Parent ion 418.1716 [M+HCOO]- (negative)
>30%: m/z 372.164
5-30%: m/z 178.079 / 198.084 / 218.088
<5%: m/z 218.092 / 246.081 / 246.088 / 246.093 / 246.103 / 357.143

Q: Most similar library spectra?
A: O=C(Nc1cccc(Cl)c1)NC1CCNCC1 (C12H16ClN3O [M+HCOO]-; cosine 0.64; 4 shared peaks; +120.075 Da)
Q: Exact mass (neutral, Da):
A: 373.1726
Q: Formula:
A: C16H22F3N5O2
Q: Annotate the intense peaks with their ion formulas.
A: 372.164 C16H21F3N5O2-
Q: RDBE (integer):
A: 7
Q: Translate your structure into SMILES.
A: CC(=O)NC(C)(C)c1noc(C(C)c2c(C)nn(CC(F)(F)F)c2C)n1
Q: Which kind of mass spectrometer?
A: Bruker timsTOF Pro 2
Q: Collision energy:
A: 20 eV
Q: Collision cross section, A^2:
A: 191.5
